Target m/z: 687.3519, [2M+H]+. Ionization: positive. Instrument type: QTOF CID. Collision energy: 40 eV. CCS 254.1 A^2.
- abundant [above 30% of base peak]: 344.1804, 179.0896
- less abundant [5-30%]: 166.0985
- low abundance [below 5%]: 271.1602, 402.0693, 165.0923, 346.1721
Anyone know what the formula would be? C19H25N3OS
Which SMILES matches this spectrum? CC(C)Sc1ccc(C(C)NC(=O)N(C)Cc2ccncc2)cc1
Compound: 1-methyl-3-{1-[4-(propan-2-ylsulfanyl)phenyl]ethyl}-1-[(pyridin-4-yl)methyl]urea
